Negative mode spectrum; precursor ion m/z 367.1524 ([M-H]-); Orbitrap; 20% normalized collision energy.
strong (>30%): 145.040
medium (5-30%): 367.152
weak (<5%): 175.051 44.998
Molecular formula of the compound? C18H20N6O3
Can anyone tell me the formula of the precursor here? C18H19N6O3-
Which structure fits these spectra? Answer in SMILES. O=C(C(O)C(O)c1nc2ccccc2[nH]1)N1CCN(c2ncccn2)CC1
